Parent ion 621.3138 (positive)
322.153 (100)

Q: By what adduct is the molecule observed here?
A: [2M+Na]+
Q: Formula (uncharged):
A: C17H21N3O2
Q: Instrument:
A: Bruker timsTOF Pro 2
Q: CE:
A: 20 eV
Q: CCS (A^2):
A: 238.9
